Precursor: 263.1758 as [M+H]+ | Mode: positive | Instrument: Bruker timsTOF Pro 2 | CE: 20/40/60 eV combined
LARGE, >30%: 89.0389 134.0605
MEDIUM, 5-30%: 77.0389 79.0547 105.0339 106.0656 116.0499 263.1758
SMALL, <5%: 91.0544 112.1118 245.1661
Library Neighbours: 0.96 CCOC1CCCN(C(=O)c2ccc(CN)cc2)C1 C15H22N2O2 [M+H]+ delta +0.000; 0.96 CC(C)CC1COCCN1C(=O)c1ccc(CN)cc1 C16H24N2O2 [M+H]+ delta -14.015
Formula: C15H22N2O2
Rdbe: 6
Smiles: CC(O)C1CCN(C(=O)c2ccc(CN)cc2)CC1
